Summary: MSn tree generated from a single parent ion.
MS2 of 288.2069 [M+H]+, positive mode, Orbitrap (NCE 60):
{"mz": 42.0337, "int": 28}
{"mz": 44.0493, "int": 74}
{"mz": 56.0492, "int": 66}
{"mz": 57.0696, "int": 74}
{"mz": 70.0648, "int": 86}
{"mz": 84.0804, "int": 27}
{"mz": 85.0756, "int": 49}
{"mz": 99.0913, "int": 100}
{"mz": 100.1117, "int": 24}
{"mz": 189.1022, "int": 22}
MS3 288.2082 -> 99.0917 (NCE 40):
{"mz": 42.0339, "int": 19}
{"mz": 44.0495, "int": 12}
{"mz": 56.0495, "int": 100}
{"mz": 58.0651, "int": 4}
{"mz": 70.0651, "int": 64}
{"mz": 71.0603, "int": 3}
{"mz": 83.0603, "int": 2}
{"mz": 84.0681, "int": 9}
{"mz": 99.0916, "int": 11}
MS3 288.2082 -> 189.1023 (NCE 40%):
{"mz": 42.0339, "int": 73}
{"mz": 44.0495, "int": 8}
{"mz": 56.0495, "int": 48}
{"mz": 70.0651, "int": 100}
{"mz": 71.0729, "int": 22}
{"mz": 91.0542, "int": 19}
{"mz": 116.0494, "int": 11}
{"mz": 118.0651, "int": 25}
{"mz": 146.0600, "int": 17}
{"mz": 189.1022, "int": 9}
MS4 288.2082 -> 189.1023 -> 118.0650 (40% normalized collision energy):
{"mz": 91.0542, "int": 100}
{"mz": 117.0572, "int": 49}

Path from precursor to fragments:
C17H26N3O+ -(C12H15NO)-> C5H11N2+
C17H26N3O+ -(C6H13N)-> C11H13N2O+ -(C3H5NO)-> C8H8N+
{"formula": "C17H25N3O", "smiles": "c1(C#N)cccc(OCCN2CCN(CC(C)C)CC2)c1"}
